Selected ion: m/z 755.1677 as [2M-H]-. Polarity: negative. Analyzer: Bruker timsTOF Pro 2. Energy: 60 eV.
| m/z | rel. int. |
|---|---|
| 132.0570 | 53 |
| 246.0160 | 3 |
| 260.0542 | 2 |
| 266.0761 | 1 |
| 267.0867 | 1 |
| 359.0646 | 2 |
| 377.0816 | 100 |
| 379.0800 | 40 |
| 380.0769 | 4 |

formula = C20H15ClN4O2
fragments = 132.0570 C7H6N3-
smiles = Cc1nnc2ccc(C(=O)Nc3ccc(Oc4ccccc4Cl)cc3)cn12
